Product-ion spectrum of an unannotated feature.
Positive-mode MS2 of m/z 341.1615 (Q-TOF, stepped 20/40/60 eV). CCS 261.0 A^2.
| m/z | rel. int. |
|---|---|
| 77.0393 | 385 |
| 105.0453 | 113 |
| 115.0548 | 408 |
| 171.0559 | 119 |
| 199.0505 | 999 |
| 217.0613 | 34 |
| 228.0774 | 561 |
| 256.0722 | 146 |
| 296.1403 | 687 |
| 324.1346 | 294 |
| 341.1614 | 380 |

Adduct [M+H]+ -> M = 341.1615 - 1.0073 = 340.1542 Da
Only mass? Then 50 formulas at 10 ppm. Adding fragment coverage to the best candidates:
C11H20N10OS 0.0 ppm, 100%
C18H20N4O3 +2.0 ppm, 100%
C13H21ClN8O +4.5 ppm, 97%
Tied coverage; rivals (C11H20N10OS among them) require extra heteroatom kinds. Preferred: C18H20N4O3, +2.0 ppm, RDBE 11.
MS2 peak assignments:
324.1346 C18H18N3O3+, loss of ammonia (H3N)
296.1403 C17H18N3O2+, loss of formamide (or NH3 + CO) (CH3NO)
256.0722 C13H10N3O3+, loss of C5H11N
228.0774 C12H10N3O2+, loss of C6H11NO
199.0505 C11H7N2O2+, loss of C7H14N2O
171.0559 C10H7N2O+, loss of C8H14N2O2
77.0393 C6H5+, loss of C12H16N4O3; phenyl
Pieces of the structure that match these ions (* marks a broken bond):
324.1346 *C(=O)CN(C(=O)c1ccc(=O)n(-c2ccccc2)n1)C1CCCC1
296.1403 *CN(C(=O)c1ccc(=O)n(-c2ccccc2)n1)C1CCCC1
256.0722 *C(=O)CN(*)C(=O)c1ccc(=O)n(-c2ccccc2)n1
228.0774 *CN(*)C(=O)c1ccc(=O)n(-c2ccccc2)n1
The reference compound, NC(=O)CN(C(=O)c1ccc(=O)n(-c2ccccc2)n1)C1CCCC1, has the formula C18H20N4O3.
